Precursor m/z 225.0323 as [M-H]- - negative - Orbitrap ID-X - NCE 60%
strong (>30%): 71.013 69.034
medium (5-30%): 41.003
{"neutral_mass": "226.0397", "formula": "C11H11ClO3", "fragments": "71.013 C3H3O2-, 69.034 C4H5O-, 41.003 C2HO-", "smiles": "O=C(O)C1CC(O)(c2cccc(Cl)c2)C1"}
